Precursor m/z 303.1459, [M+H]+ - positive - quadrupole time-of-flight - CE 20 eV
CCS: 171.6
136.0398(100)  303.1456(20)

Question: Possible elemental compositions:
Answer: C14H26Cl2F2 (+2.2 ppm), C15H18N4O3 (+2.4 ppm), C11H23FO8 (+3.1 ppm), C11H22F3N2O2P (+5.0 ppm), C13H15FN8 (-5.8 ppm); 32 CHNOPSFCl formulas within 10 ppm
Question: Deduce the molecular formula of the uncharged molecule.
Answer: C15H18N4O3
Question: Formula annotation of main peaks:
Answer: 136.0398 C7H6NO2+
Question: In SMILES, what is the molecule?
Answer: COc1ncccc1C(=O)N1CCC(c2nc(C)no2)CC1
